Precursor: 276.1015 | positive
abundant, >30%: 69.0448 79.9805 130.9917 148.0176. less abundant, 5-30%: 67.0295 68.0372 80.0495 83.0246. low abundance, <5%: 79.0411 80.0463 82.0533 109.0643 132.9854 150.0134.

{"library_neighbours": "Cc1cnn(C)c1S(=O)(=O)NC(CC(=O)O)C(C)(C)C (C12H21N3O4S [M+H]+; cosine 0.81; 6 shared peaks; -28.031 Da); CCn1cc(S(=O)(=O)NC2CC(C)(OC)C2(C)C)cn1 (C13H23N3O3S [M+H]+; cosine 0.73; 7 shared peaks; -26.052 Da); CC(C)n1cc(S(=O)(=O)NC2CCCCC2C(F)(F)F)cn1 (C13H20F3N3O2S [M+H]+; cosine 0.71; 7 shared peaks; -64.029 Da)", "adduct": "[M+H]+", "formula": "C10H17N3O4S", "groups": "carboxylic acid, sulfonamide, pyrazole", "smiles": "CC(C)n1cc(S(=O)(=O)NC(C)(C)C(=O)O)cn1", "instrument": "Bruker timsTOF Pro 2", "collision_energy": "60 eV", "ccs": "162.2"}
